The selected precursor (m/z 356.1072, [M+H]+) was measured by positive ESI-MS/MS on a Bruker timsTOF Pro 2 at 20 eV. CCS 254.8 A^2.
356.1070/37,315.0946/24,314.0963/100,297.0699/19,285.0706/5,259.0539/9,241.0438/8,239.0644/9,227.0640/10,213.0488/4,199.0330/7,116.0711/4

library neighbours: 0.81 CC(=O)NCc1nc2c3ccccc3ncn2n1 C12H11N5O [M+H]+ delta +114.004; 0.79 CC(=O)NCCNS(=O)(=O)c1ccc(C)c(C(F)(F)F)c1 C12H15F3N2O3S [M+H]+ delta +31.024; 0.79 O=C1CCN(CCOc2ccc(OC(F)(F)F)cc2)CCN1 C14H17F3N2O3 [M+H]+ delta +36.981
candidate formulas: C18H17N3O3S (+2.4 ppm), C17H22ClNO3S (-2.7 ppm), C17H20Cl2FN3 (-5.4 ppm), C11H18FN3O9 (-7.8 ppm), C14H19ClN5O2P (+9.7 ppm); 95 CHNOPSFCl formulas within 10 ppm
formula: C18H17N3O3S
fragments: 314.0963 C16H16N3O2S+, 297.0699 C16H13N2O2S+, 285.0706 C15H13N2O2S+, 259.0539 C13H11N2O2S+, 241.0438 C13H9N2OS+, 239.0644 C14H11N2S+, 227.0640 C13H11N2S+, 199.0330 C11H7N2S+
smiles: CC(=O)N1CC(OCC(=O)Nc2sc(-c3ccccc3)cc2C#N)C1
